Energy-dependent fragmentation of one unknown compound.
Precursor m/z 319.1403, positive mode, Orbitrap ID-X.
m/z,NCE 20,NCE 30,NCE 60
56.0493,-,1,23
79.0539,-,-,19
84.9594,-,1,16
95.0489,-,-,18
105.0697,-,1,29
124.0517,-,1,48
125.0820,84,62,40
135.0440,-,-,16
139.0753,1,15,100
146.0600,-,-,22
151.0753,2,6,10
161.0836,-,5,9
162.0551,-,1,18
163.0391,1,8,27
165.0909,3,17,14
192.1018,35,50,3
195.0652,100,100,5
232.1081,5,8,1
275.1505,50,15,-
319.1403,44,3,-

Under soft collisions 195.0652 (C10H11O4+) leads; under hard collisions 139.0753 (C8H11O2+) leads.
1. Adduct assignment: [M+H]+
2. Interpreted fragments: 275.1505 C14H19N4O2+, 195.0652 C10H11O4+, 192.1018 C11H14NO2+, 163.0391 C9H7O3+, 162.0551 C9H8NO2+, 146.0600 C9H8NO+, 139.0753 C8H11O2+, 135.0440 C8H7O2+
3. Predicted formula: C15H18N4O4
4. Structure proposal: COc1cc(OC)cc(C(C(=O)O)N2CCn3ncnc3C2)c1
